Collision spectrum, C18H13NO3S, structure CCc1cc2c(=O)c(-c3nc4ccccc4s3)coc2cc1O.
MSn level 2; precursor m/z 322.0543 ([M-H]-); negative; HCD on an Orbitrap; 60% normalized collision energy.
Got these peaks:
# High [> 30 %]
173.0230	174.0005	306.0208
# Mid [5–30 %]
119.0492	163.0387	250.0314	278.0262	279.0339	307.0287	322.0519
# Low [≤ 5 %]
69.0338	274.0489
